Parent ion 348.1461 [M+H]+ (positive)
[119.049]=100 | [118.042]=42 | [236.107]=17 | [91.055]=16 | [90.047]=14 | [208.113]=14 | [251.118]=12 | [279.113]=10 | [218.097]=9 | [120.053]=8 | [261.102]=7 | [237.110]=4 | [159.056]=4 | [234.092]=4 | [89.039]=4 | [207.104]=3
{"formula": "C19H17N5O2", "precursor_ion": "C19H18N5O2+", "fragments": "236.107 C16H14NO+; 208.113 C15H14N+; 119.049 C8H7O+; 91.055 C7H7+; 90.047 C7H6+", "rdbe": "14", "groups": "amide; lactam; benzene ring", "smiles": "O=C(Nc1ccc2c(c1)C(=O)NCC2)c1ccc(Cn2cncn2)cc1", "instrument": "Bruker timsTOF Pro 2", "collision_energy": "40 eV", "ccs": "178.6"}
